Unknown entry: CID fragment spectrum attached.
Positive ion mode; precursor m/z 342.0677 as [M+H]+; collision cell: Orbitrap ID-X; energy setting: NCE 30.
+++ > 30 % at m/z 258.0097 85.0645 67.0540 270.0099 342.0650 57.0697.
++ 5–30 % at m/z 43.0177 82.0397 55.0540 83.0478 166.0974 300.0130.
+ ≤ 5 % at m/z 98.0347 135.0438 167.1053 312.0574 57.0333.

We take [M+H]+, so the intact neutral weighs 342.0677 - 1.0073 = 341.0604 Da.
Formula: C14H16ClN3O3S, +1.0 ppm, RDBE 8 (one of 57 candidates at 5 ppm).
Fragments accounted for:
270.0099 C10H9ClN3O2S+, loss of C4H8O
258.0097 C9H9ClN3O2S+, loss of C5H8O
85.0645 C5H9O+, loss of C9H8ClN3O2S
67.0540 C5H7+, loss of C9H10ClN3O3S
57.0697 C4H9+, loss of C10H8ClN3O3S; butyl cation
These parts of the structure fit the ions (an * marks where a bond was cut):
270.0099 *C(*)n1cc(NS(=O)(=O)c2cccc(Cl)c2)cn1
258.0097 *n1cc(NS(=O)(=O)c2cccc(Cl)c2)cn1
85.0645 *C1CCOCC1
Output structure O=S(=O)(Nc1cnn(C2CCOCC2)c1)c1cccc(Cl)c1, formula C14H16ClN3O3S.
